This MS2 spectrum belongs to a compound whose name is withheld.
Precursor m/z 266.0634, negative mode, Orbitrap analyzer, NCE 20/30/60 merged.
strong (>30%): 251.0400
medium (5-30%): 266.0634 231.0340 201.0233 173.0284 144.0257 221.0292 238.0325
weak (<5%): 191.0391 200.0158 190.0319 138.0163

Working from [M-H]-: M = 266.0634 + 1.0073 = 267.0707 Da.
The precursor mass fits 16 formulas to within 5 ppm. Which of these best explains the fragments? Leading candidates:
C13H11F2NO3 -0.1 ppm, 98%
C9H10FN7S +1.6 ppm, 88%
C6H11F2N7OS -2.7 ppm, 94%
C7H12F2N5O2P +3.8 ppm, 87%
The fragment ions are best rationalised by C13H11F2NO3 (delta -0.1 ppm, RDBE 8).
Given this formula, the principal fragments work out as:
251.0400 C12H7F2NO3-, loss of a methyl radical (CH3)
238.0325 C11H6F2NO3-, loss of ethylene (C2H4)
231.0340 C12H6FNO3-, loss of CH4F
221.0292 C11H5F2NO2-, loss of C2H5O
201.0233 C11H4FNO2-, loss of C2H6FO
200.0158 C11H3FNO2-, loss of C2H7FO
173.0284 C10H4FNO-, loss of C3H6FO2
Which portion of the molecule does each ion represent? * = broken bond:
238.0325 *OC(=O)c1c[nH]c(-c2ccc(F)cc2F)c1O*
What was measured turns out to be COC(=O)c1c[nH]c(-c2ccc(F)cc2F)c1OC, i.e. C13H11F2NO3.
Isomers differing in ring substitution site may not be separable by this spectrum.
